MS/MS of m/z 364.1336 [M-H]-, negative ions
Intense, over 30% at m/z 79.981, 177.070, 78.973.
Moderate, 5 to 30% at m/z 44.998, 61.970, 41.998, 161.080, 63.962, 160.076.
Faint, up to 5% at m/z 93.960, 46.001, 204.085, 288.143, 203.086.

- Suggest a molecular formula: C17H23N3O4S
- Precursor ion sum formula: C17H22N3O4S-
- What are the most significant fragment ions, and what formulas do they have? 177.070 C6H13N2O2S-; 160.076 C10H10NO-; 79.981 H2NO2S-; 78.973 HNO2S-; 63.962 O2S-; 61.970 NOS-; 41.998 CNO-
- Motif-indicating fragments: 41.998 = cyanate
- Rings/DBs: 8
- Annotated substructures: sulfonamide, urea, benzene ring, piperidine, furan
- Structure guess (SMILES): Cc1oc2ccccc2c1CNC(=O)N1CCC(CS(N)(=O)=O)CC1
- Which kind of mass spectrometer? Orbitrap ID-X
- CE: NCE 60
